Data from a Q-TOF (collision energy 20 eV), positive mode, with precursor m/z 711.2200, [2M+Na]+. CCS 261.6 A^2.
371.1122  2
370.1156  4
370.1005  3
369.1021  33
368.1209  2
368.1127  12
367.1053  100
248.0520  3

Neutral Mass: 344.1152
Formula: C16H17ClN6O
